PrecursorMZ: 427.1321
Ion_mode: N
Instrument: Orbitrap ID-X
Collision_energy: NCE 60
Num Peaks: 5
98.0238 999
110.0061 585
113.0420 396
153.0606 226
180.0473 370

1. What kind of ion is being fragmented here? [M-H]-
2. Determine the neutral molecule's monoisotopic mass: 428.1406
3. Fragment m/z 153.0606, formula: C8H11NS-
4. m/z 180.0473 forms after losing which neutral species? C13H13NO4
5. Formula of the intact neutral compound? C22H24N2O5S
6. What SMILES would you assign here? CCOC(=O)c1c(CC(C)C)csc1NC(=O)c1cccc(N2C(=O)CCC2=O)c1
7. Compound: ethyl 2-[[3-(2,5-dioxopyrrolidin-1-yl)benzoyl]amino]-4-(2-methylpropyl)thiophene-3-carboxylate
